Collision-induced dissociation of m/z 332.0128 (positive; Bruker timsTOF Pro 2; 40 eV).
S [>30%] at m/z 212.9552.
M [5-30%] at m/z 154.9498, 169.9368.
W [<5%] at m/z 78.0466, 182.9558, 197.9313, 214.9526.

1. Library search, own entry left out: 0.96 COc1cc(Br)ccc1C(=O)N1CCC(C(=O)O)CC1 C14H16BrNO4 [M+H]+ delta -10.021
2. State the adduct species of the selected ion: [M+H]+
3. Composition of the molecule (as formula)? C12H14BrNO5
4. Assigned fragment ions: 212.9552 C8H6BrO2+; 169.9368 C6H3BrO+; 154.9498 C6H4Br+
5. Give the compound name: 3-[(4-bromo-2-methoxyphenyl)formamido]-2-methoxypropanoic acid
6. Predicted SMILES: COc1cc(Br)ccc1C(=O)NCC(OC)C(=O)O
